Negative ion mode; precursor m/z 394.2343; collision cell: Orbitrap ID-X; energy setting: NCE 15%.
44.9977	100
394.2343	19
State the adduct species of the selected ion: [M+HCOO]-
MolecularFormula: C19H31N3O3
Structural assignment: CC(C)(CNC(=O)NC1CCN(C(=O)C2CC2)CC1)C1=CCOCC1
